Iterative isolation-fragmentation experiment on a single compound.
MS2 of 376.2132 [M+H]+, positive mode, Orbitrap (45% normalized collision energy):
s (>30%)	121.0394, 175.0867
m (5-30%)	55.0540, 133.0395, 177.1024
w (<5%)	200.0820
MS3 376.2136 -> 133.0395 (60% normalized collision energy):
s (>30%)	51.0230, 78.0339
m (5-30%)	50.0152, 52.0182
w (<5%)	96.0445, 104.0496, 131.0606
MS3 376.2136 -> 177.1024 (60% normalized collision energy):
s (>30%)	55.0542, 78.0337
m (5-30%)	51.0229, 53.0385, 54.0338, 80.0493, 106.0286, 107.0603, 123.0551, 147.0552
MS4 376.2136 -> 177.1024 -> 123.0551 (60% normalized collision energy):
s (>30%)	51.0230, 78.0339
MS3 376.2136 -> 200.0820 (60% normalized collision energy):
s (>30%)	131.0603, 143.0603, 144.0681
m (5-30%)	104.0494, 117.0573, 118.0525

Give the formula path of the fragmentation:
C22H26N5O+ -(C15H21N3)-> C7H5N2O+
C22H26N5O+ -(C12H13N3)-> C10H13N2O+ -(C4H6)-> C6H7N2O+
C22H26N5O+ -(C11H16N2)-> C11H10N3O+
Candidate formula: C22H25N5O. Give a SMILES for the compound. O=C(c1ccc(NCC2CC2)nc1)N1CCC(c2c[nH]c3ncccc23)CC1.
